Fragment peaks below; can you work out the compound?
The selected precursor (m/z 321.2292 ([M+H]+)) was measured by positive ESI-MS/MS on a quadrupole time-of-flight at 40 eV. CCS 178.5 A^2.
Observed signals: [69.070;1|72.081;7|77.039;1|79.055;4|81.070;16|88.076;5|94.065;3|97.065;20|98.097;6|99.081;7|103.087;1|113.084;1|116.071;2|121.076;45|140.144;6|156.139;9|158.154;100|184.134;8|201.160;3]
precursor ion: C17H29N4O2+
formula: C17H28N4O2
rdbe: 6
smiles: CCCN(CC1CCCCO1)C(=O)NC1CCCc2cn[nH]c21
